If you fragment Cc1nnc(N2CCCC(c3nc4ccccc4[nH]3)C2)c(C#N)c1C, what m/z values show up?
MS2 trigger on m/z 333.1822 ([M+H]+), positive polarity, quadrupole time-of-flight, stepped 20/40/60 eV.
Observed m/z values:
119.0607=6% [C7H7N2+];156.0687=5% [C10H8N2+];159.0919=6% [C10H11N2+];169.0766=31% [C11H9N2+];170.0843=37% [C11H10N2+];185.1081=100% [C12H13N2+];215.1296=12% [C12H15N4+];333.1828=72% [C19H21N6+].
